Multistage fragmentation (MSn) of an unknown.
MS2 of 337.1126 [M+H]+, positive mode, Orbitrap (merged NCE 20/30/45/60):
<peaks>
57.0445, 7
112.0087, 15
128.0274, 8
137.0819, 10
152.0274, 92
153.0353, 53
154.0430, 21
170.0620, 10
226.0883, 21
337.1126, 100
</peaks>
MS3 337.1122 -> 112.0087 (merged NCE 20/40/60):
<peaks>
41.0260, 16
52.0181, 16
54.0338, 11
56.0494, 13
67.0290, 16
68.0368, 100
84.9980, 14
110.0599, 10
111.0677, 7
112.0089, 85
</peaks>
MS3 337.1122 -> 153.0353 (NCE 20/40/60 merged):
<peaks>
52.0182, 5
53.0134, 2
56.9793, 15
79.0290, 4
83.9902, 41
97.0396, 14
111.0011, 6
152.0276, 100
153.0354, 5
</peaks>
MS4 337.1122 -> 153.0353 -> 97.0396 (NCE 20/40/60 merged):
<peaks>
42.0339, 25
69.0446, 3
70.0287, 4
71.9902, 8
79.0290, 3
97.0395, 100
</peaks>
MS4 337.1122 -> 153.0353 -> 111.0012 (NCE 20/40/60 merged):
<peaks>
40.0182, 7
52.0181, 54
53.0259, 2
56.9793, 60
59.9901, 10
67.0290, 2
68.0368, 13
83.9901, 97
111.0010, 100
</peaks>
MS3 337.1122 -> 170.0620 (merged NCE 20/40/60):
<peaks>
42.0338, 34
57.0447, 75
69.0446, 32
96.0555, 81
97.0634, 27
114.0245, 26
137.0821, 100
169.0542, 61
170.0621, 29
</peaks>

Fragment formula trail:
C15H18FN4O2S+ -(C11H14FN2O2)-> C4H4N2S+
C15H18FN4O2S+ -(C7H12N4S)-> C8H6FO2+
C15H18FN4O2S+ -(C7H9N3S)-> C8H9FNO2+
Anyone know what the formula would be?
C15H17FN4O2S
Connectivity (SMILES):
c1cccc(F)c1OC(C)C(=O)NC1CN(c2nnc(C)s2)C1
Putative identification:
2-(2-Fluorophenoxy)-N-[1-(5-methyl-1,3,4-thiadiazol-2-yl)azetidin-3-yl]propanamide
